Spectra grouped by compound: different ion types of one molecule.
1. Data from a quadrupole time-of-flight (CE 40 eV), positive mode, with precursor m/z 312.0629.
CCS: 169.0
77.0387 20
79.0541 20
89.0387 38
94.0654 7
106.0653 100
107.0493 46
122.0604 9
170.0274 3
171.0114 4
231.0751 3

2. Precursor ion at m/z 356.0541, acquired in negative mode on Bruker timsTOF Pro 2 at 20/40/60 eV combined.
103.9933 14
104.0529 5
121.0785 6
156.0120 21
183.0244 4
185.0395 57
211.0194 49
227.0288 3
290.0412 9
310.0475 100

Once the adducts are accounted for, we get 311.0556 from 312.0629 as [M+H]+; 311.0559 from 356.0541 as [M+HCOO]-.
Which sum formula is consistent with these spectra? C10H12F3N3O3S
Which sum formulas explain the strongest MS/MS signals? from the [M+HCOO]- precursor, 310.0475 C10H11F3N3O3S-; 290.0412 C10H10F2N3O3S-; 185.0395 C7H9N2O2S-; 156.0120 C6H6NO2S-
Any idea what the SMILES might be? NS(=O)(=O)c1ccc(CNC(=O)NCC(F)(F)F)cc1
